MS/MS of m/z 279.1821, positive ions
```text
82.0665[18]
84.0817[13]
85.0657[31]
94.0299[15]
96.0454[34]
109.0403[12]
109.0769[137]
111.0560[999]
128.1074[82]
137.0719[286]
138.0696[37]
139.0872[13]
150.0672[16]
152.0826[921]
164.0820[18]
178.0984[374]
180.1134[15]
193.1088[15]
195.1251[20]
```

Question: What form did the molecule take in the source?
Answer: [M+H]+
Question: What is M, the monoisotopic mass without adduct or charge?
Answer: 278.1743
Question: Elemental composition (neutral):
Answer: C14H22N4O2
Question: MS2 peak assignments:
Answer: 178.0984 C9H12N3O+; 152.0826 C7H10N3O+; 137.0719 C7H9N2O+; 128.1074 C7H14NO+; 111.0560 C5H7N2O+; 109.0769 C6H9N2+; 96.0454 C5H6NO+; 85.0657 C5H9O+
Question: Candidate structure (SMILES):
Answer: COc1cc(N2CCN(CC3CCCO3)CC2)ncn1
Question: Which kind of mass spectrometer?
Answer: Bruker timsTOF Pro 2
Question: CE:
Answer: 40 eV
Question: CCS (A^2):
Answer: 169.4
